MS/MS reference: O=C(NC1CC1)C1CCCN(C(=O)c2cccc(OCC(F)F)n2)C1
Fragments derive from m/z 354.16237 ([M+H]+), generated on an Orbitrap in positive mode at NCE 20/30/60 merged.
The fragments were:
mz,intensity,formula
65.01966,4,C2H3F2+
70.06507,3,C4H8N+
82.06509,2,C5H8N+
93.02087,14,C5H3NO+
94.02869,30,C5H4NO+
151.12299,29,C9H15N2+
176.05195,100,
204.04681,85,
225.08376,4,C11H11F2N2O+
297.10487,58,C14H15F2N2O3+
354.16212,23,C17H22F2N3O3+
